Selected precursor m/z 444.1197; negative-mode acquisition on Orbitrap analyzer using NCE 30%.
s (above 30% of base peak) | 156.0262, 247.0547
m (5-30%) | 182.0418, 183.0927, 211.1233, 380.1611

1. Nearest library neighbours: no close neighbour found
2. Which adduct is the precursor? [M-H]-
3. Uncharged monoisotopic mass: 445.1272
4. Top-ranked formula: C22H21F2N3O3S
5. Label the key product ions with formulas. 247.0547 C12H11N2O2S-, 211.1233 C14H15N2-, 183.0927 C12H11N2-, 182.0418 C9H6F2NO-, 156.0262 C7H4F2NO-
6. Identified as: (3,5-DIFLUOROPHENYL)[4-(4-METHYL-1,1-DIOXIDO-5-PHENYL-3-ISOTHIAZOLYL)-1,4-DIAZEPAN-1-YL]METHANONE
7. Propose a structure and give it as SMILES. c1(F)cc(F)cc(C(=O)N2CCCN(C3=NS(=O)(=O)C(c4ccccc4)=C3C)CC2)c1
